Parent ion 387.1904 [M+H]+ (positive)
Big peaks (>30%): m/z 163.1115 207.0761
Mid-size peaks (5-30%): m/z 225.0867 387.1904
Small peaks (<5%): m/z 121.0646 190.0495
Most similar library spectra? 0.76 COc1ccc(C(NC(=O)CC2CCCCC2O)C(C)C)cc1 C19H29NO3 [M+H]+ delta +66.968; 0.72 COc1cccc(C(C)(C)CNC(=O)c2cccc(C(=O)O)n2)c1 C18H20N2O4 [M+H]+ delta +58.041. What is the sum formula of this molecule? C21H26N2O5. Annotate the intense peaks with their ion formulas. 225.0867 C10H13N2O4+, 207.0761 C10H11N2O3+, 163.1115 C11H15O+. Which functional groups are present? lactam; phenol; alcohol; methoxy; secondary amine; benzene ring. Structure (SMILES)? COc1ccc(CC(C)(C)NCC(O)c2cc(O)cc3c2OCC(=O)N3)cc1. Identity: Olodaterol. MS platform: Orbitrap ID-X. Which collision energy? NCE 20.
